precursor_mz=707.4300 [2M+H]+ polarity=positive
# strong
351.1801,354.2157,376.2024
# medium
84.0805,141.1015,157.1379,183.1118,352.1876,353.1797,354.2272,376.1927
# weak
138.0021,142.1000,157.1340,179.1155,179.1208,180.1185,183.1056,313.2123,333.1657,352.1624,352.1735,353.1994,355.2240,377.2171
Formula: C21H27N3O2
Fragments: 354.2157 C21H28N3O2+, 183.1118 C9H15N2O2+, 141.1015 C7H13N2O+
Diagnostic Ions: 84.0805 = tetrahydropyridinium (piperidine type)
Smiles: CC(=O)N(C)C1CCN(C(=O)NCCc2cccc3ccccc23)CC1
Instrument: Bruker timsTOF Pro 2
Collision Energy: stepped 20/40/60 eV
Ccs: 259.2
